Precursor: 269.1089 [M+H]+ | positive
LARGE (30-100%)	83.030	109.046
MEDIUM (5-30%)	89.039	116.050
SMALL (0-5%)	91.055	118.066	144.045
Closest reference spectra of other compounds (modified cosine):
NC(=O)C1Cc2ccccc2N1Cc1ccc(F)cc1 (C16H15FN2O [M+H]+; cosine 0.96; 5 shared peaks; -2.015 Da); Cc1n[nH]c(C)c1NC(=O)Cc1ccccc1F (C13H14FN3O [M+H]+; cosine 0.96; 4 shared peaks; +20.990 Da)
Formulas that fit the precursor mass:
C8H15ClF2N6 (+0.5 ppm), C18H17Cl (-0.9 ppm), C16H13FN2O (+1.6 ppm), C8H20N4O2S2 (-4.3 ppm), C11H19F2O3P (-8.8 ppm); 24 CHNOPSFCl formulas within 10 ppm
Formula:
C16H13FN2O
Write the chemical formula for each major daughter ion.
109.046 C7H6F+
Is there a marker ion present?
109.046 = fluorobenzyl
Predicted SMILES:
O=C(NCc1ccc(F)cc1)c1ccc2cc[nH]c2c1
MS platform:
Bruker timsTOF Pro 2
Energy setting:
60 eV
CCS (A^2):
164.2
